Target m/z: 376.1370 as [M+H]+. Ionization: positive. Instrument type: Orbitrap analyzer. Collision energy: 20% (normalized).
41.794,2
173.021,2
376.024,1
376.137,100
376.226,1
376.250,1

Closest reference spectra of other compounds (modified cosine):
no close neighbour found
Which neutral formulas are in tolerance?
C9H23Cl2N9O3 (-1.0 ppm), C11H22FN3O10 (+2.1 ppm), C18H16F3N5O (-2.6 ppm), C14H27ClFNO5S (+3.9 ppm), C16H24ClFN3O2P (+4.9 ppm); 48 CHNOPSFCl formulas within 5 ppm
Molecular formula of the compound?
C18H16F3N5O
What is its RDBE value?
12
What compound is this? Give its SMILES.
O=C(c1ccc(C(F)(F)F)cc1)N1CCN(c2nnc3ccccn23)CC1
Compound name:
1-{[1,2,4]TRIAZOLO[4,3-A]PYRIDIN-3-YL}-4-[4-(TRIFLUOROMETHYL)BENZOYL]PIPERAZINE
